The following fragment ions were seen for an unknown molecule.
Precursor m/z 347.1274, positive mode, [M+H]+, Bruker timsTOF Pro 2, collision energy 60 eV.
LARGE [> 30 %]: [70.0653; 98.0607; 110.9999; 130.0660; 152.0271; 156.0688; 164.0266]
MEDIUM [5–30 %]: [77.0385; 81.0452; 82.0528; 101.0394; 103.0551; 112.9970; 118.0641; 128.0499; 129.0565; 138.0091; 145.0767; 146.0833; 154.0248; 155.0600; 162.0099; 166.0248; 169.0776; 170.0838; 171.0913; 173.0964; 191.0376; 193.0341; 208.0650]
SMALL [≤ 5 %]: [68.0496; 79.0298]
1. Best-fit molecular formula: C17H19ClN4O2
2. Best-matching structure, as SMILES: Cc1c(NC(=O)CC2CCCC(=O)N2)cnn1-c1cccc(Cl)c1
